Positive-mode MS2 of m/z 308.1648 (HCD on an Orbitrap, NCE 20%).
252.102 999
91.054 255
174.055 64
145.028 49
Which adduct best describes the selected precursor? [M+H]+
Which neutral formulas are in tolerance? C11H23FN5O2P (+0.6 ppm), C20H21NO2 (+1.0 ppm), C15H24F3NS (-2.1 ppm), C15H22ClN5 (+3.7 ppm); 13 CHNOPSFCl formulas within 5 ppm
Which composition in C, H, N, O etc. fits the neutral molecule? C20H21NO2
Fragmentation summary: 252.102 C16H14NO2+; 174.055 C10H8NO2+; 145.028 C9H5O2+; 91.054 C7H7+
Top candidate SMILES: CC(C)(C)N(Cc1ccccc1)C(=O)c1cc2ccccc2o1
